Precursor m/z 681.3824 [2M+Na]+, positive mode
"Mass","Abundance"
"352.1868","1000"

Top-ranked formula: C16H23N7O. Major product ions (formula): 352.1868 C16H23N7NaO+. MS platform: Bruker timsTOF Pro 2. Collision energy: 20/40/60 eV combined. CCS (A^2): 259.7.
